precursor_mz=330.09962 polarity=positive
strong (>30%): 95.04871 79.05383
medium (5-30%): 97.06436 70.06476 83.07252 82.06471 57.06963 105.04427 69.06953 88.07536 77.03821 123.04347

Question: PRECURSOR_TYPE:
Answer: [M+H]+
Question: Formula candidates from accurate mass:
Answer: C14H19NO6S (-2.9 ppm), C9H18Cl2FN7O (-3.2 ppm), C18H11N5O2 (+3.2 ppm); 30 CHNOPSFCl formulas within 5 ppm
Question: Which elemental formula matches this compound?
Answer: C14H19NO6S
Question: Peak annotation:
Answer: 97.06436 C6H9O+; 95.04871 C6H7O+; 83.07252 C5H9N+; 82.06471 C5H8N+; 79.05383 C6H7+; 70.06476 C4H8N+; 69.06953 C5H9+; 57.06963 C4H9+
Question: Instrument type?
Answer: Orbitrap ID-X
Question: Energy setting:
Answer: NCE 60%
